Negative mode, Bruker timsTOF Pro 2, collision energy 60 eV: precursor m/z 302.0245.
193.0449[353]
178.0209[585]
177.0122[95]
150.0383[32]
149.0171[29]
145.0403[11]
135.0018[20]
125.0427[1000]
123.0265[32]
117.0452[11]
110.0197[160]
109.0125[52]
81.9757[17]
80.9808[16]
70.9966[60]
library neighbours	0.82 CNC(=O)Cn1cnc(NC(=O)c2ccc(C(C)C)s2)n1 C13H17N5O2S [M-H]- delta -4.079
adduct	[M-H]-
formula	C11H11F2N3OS2
rdbe	7
smiles	CCc1sc(C(=O)Nc2nnc(C(F)F)s2)cc1C
